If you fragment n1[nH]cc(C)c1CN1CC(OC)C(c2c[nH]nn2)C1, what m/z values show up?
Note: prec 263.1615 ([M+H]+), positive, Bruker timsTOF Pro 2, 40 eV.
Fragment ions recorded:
(95.0627 100%)  (80.0500 49%) [C5H6N+]  (109.0767 38%) [C6H9N2+]  (92.0491 5%) [C6H6N+]  (109.0898 5%)
CCS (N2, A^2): 156.1
